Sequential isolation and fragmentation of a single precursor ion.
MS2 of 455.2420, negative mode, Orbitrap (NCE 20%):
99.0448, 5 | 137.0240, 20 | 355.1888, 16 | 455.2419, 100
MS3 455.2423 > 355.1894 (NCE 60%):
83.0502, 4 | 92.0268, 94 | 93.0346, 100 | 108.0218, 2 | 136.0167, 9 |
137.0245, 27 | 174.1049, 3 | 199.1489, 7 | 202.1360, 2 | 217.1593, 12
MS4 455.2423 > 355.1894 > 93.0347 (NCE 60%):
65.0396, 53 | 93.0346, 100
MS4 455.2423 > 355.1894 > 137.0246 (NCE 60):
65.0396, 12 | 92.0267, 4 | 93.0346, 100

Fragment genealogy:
C27H35O6- -(C5H8O2)-> C22H27O4- -(C16H22O3)-> C6H5O-
C27H35O6- -(C5H8O2)-> C22H27O4- -(C15H22O)-> C7H5O3-
Selected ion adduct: [M-H]-
Formula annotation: C27H36O6
Can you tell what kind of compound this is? Lipids and lipid-like molecules > Prenol lipids > Sesquiterpenoids
Propose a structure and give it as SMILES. C1(OC(=O)C(C)=CC)C=C(C)CC(OC(=O)c2ccc(O)cc2)C2C1(C)CCC2(O)C(C)C
